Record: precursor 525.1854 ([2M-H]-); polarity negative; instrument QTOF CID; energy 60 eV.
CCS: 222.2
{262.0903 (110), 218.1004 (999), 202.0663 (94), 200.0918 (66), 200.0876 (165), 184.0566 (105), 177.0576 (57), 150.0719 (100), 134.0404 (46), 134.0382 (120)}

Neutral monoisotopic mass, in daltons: 263.0958. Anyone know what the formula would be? C14H14FNO3. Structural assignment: O=C(O)C1Cc2cc(F)ccc2N(C(=O)C2CC2)C1. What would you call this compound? 1-cyclopropanecarbonyl-6-fluoro-1,2,3,4-tetrahydroquinoline-3-carboxylic acid.
